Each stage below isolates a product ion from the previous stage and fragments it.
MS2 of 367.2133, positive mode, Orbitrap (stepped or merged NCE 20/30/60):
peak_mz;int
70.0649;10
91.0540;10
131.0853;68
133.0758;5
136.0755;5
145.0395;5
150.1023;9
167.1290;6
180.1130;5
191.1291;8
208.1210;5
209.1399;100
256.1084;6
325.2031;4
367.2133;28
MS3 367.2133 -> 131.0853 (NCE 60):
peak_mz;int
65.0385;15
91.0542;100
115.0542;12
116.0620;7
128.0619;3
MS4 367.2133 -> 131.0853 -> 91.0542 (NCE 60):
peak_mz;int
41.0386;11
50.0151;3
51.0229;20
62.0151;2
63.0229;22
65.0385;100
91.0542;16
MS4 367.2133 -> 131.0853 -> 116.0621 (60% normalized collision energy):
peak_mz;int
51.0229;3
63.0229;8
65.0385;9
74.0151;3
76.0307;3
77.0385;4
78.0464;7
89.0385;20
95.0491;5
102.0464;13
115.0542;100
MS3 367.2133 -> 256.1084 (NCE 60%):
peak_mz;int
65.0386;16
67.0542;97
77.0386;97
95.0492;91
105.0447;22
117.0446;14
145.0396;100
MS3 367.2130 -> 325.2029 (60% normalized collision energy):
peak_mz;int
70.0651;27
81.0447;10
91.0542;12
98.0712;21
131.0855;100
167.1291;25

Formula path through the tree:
C21H27N4O2+ -(C11H16N4O2)-> C10H11+ -(C3H4)-> C7H7+
C21H27N4O2+ -(C11H16N4O2)-> C10H11+ -(CH3)-> C9H8+
C21H27N4O2+ -(C7H13N)-> C14H14N3O2+
C21H27N4O2+ -(C2H2O)-> C19H25N4O+
State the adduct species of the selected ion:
[M+H]+
Neutral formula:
C21H26N4O2
What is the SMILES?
CC(=O)Nc1cn[nH]c1C1CCCN(C(=O)C2CCCc3ccccc32)C1
Name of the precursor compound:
N-{3-[1-(1,2,3,4-tetrahydronaphthalene-1-carbonyl)piperidin-3-yl]-1H-pyrazol-4-yl}acetamide
